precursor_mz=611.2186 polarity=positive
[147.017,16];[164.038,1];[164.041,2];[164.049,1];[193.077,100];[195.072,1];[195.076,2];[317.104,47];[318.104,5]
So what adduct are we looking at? [2M+Na]+
What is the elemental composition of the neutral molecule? C13H18N4O2S
What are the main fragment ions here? 317.104 C13H18N4NaO2S+; 193.077 C8H14N2NaS+; 147.017 C5H4N2NaO2+
Structure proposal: Cc1cc(NC(=O)NC(C)(C)c2nc(C)c(C)s2)no1
MS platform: Bruker timsTOF Pro 2
Energy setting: 40 eV
Collision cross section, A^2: 260.8
